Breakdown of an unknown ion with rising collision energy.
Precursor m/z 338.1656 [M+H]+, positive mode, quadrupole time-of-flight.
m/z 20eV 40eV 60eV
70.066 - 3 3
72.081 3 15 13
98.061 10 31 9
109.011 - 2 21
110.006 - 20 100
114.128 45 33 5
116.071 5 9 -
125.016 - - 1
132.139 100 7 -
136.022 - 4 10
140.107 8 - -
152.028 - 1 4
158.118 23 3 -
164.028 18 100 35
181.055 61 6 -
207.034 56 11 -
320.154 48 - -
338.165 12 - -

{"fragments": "320.154 C15H22N5OS+; 207.034 C8H7N4OS+; 181.055 C7H9N4S+; 164.028 C7H6N3S+; 158.118 C8H16NO2+; 132.139 C7H18NO+; 114.128 C7H16N+; 98.061 C5H8NO+", "formula": "C15H23N5O2S", "smiles": "CC(C)N(CC(C)(C)O)C(=O)NCc1nc(-c2cccs2)n[nH]1"}
